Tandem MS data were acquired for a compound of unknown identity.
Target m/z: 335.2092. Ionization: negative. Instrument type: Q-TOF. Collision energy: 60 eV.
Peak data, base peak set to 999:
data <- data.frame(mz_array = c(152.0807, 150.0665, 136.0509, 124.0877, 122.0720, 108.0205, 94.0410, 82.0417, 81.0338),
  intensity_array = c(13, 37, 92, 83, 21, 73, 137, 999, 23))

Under [M-H]-, neutral M equals 335.2092 + 1.0073 = 336.2165 Da.
formula_candidates=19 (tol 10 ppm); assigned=C17H28N4O3; error=+1.0 ppm; rdbe=6
Explained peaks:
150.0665 C7H8N3O-, loss of C10H19NO2
136.0509 C6H6N3O-, loss of C11H21NO2
124.0877 C6H10N3-, loss of C11H17NO3
108.0205 C4H2N3O-, loss of C13H25NO2
94.0410 C4H4N3-, loss of C13H23NO3
82.0417 C3H4N3-, loss of C14H23NO3
Assign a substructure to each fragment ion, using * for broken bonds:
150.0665 *C(=O)N=c1cc[nH]n1CCC
124.0877 *N=c1cc[nH]n1CCC
108.0205 *C(=O)N=c1cc[nH]n1*
94.0410 *Cn1[nH]ccc1=N*
Formula C17H28N4O3 - structure CCCn1[nH]ccc1=NC(=O)CN1CC(C)(C)OC2(CCOC2)C1.
